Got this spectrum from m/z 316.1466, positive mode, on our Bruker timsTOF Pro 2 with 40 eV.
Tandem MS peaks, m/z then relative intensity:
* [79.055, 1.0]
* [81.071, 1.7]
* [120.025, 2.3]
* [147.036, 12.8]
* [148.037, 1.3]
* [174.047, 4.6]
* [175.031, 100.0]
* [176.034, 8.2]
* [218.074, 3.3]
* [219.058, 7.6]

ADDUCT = [M+H]+
FORMULA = C17H18FN3O2
SMILES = O=C(c1cc2nccnc2cc1F)N1CCOC2CCCCC21
